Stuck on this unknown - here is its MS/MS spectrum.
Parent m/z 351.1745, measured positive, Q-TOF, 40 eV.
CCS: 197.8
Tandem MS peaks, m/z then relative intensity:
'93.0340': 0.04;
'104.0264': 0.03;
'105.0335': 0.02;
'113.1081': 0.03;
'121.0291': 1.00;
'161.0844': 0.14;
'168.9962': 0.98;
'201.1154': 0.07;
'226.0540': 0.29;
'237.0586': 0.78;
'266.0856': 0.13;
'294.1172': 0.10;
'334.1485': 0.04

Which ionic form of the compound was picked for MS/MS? [M+H]+. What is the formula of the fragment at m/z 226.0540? C10H12NO3S+. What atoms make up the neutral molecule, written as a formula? C18H26N2O3S. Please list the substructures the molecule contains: amide, secondary amine, benzene ring, piperazine. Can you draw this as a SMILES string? CC1CN(C(=O)c2ccc(S(=O)(=O)C3CCCC3)cc2)CC(C)N1.
